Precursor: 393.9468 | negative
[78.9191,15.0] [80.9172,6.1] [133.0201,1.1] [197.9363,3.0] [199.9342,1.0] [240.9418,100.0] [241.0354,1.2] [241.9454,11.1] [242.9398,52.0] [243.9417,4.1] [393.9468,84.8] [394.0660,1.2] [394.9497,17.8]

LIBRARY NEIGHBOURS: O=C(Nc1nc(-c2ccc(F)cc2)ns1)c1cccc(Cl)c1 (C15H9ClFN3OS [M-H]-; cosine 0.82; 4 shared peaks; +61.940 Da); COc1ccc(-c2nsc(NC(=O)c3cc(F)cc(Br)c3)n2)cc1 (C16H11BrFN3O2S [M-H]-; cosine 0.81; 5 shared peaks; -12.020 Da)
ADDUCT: [M-H]-
FORMULA: C15H8BrF2N3OS
FRAGMENTS: 197.9363 C7H2BrFN-, 78.9191 Br-
DIAGNOSTIC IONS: 78.9191 = bromide
SMILES: O=C(Nc1nc(-c2ccc(F)cc2)ns1)c1cc(F)cc(Br)c1
INSTRUMENT: Bruker timsTOF Pro 2
COLLISION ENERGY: 20/40/60 eV combined
CCS: 178.3
